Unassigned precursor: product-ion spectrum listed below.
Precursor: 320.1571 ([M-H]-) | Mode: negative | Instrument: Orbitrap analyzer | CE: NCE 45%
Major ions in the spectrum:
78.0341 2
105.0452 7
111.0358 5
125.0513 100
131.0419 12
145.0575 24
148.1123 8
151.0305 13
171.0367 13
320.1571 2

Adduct [M-H]- -> M = 320.1571 + 1.0073 = 321.1644 Da
With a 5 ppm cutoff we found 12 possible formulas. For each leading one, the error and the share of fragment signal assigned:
C20H20FN3 +0.8 ppm, 66%
C10H18F3N9 +2.0 ppm, 86%
C17H21F2N3O -2.8 ppm, 100%
C12H24FN5O2S +2.8 ppm, 66%
Of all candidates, C17H21F2N3O explains the product ions best (-2.8 ppm, RDBE 8).
Product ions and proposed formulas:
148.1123 C10H14N-, loss of C7H6F2N2O
145.0575 C6H7F2N2-, loss of C11H13NO
131.0419 C5H5F2N2-, loss of C12H15NO
125.0513 C6H6FN2-, loss of C11H14FNO
111.0358 C5H4FN2-, loss of C12H16FNO
105.0452 C6H5N2-, loss of C11H15F2NO
Cleaved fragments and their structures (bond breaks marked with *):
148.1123 *Nc1ccc(C(C)CC)cc1
145.0575 *Cn1nc(C(F)F)cc1C
131.0419 *n1nc(C(F)F)cc1C
Our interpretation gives N-(4-sec-butylphenyl)-2-[3-(difluoromethyl)-5-methyl-1H-pyrazol-1-yl]acetamide (C17H21F2N3O): CCC(C)c1ccc(NC(=O)Cn2nc(C(F)F)cc2C)cc1
